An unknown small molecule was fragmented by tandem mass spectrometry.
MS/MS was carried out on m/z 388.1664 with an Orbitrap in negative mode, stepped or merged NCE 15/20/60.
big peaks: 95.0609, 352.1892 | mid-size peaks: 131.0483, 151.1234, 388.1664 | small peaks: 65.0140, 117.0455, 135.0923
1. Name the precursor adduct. [M+Cl]-
2. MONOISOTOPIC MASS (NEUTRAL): 353.1964
3. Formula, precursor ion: C18H23ClN7O-
4. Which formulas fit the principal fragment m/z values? 352.1892 C18H22N7O-, 151.1234 C9H15N2-, 135.0923 C8H11N2-, 95.0609 C5H7N2-
5. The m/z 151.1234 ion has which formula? C9H15N2-
6. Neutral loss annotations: ClH (hydrogen chloride) to 352.1892
7. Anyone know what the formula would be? C18H23N7O
8. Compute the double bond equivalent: 11
9. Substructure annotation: amide; benzene ring; pyrazole
10. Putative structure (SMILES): CCc1c(C(=O)Nc2cccc(-c3nnnn3C)c2)cnn1C(C)(C)C
